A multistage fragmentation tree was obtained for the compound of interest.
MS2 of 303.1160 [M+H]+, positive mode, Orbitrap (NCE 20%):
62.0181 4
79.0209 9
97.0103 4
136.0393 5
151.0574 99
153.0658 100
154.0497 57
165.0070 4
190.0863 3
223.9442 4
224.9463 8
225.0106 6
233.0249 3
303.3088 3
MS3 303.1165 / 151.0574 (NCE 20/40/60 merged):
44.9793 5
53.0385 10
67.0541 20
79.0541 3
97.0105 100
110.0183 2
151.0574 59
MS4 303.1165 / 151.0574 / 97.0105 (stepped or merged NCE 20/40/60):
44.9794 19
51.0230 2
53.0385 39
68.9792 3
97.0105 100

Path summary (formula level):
C16H19N2O2S+, minus C7H8N2O2 gives C9H11S+, minus C4H6 gives C5H5S+
Identify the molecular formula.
C16H18N2O2S
SMILES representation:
Cn1cccc(C(=O)NC2(c3cccs3)CCCC2)c1=O
